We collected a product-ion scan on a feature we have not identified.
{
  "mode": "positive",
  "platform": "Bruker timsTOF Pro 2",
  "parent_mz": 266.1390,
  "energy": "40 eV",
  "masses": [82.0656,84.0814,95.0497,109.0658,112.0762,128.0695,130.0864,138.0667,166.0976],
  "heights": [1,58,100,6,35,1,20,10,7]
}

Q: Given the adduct [M+H]+, what is the neutral mass? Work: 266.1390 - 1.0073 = 265.1317 Da.
Tolerance 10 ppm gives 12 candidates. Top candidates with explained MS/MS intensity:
C14H19NO4 +1.2 ppm, 100%
C7H16FN7O3 +7.0 ppm, 96%
C12H16FN5O -8.2 ppm, 100%
Tied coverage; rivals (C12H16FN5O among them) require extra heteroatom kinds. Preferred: C14H19NO4, +1.2 ppm, RDBE 6.
Which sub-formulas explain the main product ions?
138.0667 C8H10O2+, loss of C6H10NO2
130.0864 C6H12NO2+, loss of C8H8O2
112.0762 C6H10NO+, loss of C8H10O3
109.0658 C7H9O+, loss of C7H11NO3
95.0497 C6H7O+, loss of C8H13NO3
84.0814 C5H10N+, loss of C9H10O4; tetrahydropyridinium (piperidine type)
Likely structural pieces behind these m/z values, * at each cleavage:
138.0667 *C(=O)CCc1ccc(C)o1
130.0864 *N1CCCC(C(=O)O)C1
109.0658 *CCc1ccc(C)o1
95.0497 *Cc1ccc(C)o1
Result: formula C14H19NO4, SMILES Cc1ccc(CCC(=O)N2CCCC(C(=O)O)C2)o1
